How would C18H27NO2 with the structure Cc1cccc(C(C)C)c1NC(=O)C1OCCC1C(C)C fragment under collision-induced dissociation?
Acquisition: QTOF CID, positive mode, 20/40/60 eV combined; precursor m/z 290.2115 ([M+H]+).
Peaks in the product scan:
over 30% | 113.0970 [C7H13O+]
5 to 30% | 83.0861 [C6H11+] 95.0860 [C7H11+] 248.1655 [C15H22NO2+] 290.2128 [C18H28NO2+]
up to 5% | 91.0546 [C7H7+] 150.1284 [C10H16N+] 158.0971 [C11H12N+]
CCS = 168.7
